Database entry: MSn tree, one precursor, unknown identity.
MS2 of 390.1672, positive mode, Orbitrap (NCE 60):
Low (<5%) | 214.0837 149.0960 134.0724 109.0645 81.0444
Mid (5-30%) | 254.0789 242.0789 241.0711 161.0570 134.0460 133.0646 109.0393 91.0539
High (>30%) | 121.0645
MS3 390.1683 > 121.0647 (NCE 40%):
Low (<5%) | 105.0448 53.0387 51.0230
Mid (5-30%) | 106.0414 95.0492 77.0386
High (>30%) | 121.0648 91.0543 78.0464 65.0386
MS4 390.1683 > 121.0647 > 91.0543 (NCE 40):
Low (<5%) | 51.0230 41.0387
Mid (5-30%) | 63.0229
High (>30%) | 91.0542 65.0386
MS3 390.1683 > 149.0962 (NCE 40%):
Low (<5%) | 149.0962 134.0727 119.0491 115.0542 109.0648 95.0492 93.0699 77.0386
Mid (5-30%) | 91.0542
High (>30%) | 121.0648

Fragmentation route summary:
C20H20N7O2+ -(C12H11N7O)-> C8H9O+ -(CH2O)-> C7H7+
C20H20N7O2+ -(C10H7N7O)-> C10H13O+
1. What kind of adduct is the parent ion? [M+H]+
2. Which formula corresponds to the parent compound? C20H19N7O2
3. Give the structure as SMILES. COc1ccc(CCCn2ncc3c2nc(N)n2nc(-c4ccco4)nc32)cc1
